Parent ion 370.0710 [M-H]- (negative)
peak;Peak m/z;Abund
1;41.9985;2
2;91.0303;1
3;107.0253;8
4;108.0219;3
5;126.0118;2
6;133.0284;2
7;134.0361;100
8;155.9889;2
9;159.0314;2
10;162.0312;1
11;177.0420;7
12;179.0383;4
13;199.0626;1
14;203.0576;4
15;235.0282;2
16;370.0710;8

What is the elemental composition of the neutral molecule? C17H14ClN5O3
What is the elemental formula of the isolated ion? C17H13ClN5O3-
Which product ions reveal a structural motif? 41.9985 = cyanate
Proposed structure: O=C(NC1CCN(c2cccc(Cl)c2)C1=O)c1ccc2[nH]c(=O)[nH]c2n1
Proposed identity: N-[1-(3-chlorophenyl)-2-oxopyrrolidin-3-yl]-2-oxo-1H,2H,3H-imidazo[4,5-b]pyridine-5-carboxamide
Instrument: Orbitrap ID-X
Energy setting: NCE 45%
